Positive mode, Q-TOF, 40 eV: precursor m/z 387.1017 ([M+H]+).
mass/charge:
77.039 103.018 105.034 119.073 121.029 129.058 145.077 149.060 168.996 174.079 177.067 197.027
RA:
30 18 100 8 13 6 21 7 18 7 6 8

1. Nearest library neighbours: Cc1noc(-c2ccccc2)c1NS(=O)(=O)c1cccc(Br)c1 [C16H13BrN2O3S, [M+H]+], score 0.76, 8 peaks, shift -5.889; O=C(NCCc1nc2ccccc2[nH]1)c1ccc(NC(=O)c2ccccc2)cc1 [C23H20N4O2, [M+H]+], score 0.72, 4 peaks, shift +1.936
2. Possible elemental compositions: C19H18N2O5S (+2.0 ppm), C13H19N6O4PS (+4.7 ppm), C9H17ClF2N10OS (-5.1 ppm), C14H22ClF2N2O4P (-7.7 ppm); 179 CHNOPSFCl formulas within 10 ppm
3. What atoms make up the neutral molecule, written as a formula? C19H18N2O5S
4. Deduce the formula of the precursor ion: C19H19N2O5S+
5. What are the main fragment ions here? 145.077 C9H9N2+; 105.034 C7H5O+; 77.039 C6H5+
6. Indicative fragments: 105.034 = benzoyl; 77.039 = phenyl
7. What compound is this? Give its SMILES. CCOC(=O)c1ccc(S(=O)(=O)Nc2c(C)noc2-c2ccccc2)cc1
8. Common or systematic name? ethyl 4-[(3-methyl-5-phenyl-1,2-oxazol-4-yl)sulfamoyl]benzoate
